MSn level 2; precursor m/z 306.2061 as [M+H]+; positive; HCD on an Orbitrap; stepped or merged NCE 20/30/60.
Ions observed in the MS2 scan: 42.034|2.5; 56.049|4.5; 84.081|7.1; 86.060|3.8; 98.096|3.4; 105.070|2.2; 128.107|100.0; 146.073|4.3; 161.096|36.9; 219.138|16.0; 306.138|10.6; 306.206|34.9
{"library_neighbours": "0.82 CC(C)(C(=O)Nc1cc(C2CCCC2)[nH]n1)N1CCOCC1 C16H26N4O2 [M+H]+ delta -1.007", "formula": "C18H27NO3", "fragments": "219.138 C14H19O2+, 161.096 C11H13O+, 128.107 C7H14NO+", "smiles": "CC(CN1CCOCC1)OC(=O)c1ccc(C(C)(C)C)cc1"}
